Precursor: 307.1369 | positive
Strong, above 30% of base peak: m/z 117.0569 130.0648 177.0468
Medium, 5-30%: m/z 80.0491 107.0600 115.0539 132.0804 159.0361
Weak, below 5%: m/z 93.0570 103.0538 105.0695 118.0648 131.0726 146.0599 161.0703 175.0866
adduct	[M+H]+
neutral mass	306.1292
candidate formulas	C7H18ClF3N8 (+0.4 ppm), C15H16F2N4O (+1.3 ppm), C12H23ClN4OS (+4.9 ppm); 15 CHNOPSFCl formulas within 5 ppm
formula	C15H16F2N4O
precursor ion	C15H17F2N4O+
smiles	Cn1nc(C(=O)NC(c2cccnc2)C2CC2)cc1C(F)F
instrument	Orbitrap ID-X
collision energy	60% (normalized)
